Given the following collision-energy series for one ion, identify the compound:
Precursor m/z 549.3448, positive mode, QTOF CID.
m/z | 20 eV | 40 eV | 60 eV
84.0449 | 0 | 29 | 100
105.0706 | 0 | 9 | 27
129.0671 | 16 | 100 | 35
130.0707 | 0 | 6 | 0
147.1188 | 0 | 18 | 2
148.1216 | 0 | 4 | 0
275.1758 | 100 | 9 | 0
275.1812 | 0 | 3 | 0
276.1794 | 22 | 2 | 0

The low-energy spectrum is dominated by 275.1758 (C16H23N2O2+), the high-energy spectrum by 84.0449 (C4H6NO+).
- Identify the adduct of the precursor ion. [2M+H]+
- Which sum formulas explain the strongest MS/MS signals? 275.1758 C16H23N2O2+, 147.1188 C11H15+, 129.0671 C5H9N2O2+, 105.0706 C8H9+, 84.0449 C4H6NO+
- Molecular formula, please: C16H22N2O2
- Suggested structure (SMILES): N1C(=O)CCC1C(=O)NC(C)(C)Cc1ccccc1C
